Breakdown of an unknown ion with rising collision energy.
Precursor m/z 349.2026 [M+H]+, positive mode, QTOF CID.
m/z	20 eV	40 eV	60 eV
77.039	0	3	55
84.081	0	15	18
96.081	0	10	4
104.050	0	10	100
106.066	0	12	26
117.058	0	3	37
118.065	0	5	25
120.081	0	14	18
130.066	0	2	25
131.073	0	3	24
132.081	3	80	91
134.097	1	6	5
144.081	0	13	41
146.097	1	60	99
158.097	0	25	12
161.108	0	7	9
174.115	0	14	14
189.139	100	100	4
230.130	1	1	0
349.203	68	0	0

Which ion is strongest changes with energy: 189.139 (C12H17N2+) at the low end, 104.050 (C7H6N+) at the high end.
MS2 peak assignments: 189.139 C12H17N2+; 174.115 C11H14N2+; 158.097 C11H12N+; 146.097 C10H12N+; 144.081 C10H10N+; 132.081 C9H10N+; 131.073 C9H9N+; 130.066 C9H8N+. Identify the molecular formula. C21H24N4O. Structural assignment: c1(CN2CCCN(c3ccccc3)CC2)nc2ccccc2c(=O)n1C. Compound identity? 3-methyl-2-[(4-phenyl-1,4-diazepan-1-yl)methyl]-3,4-dihydroquinazolin-4-one.
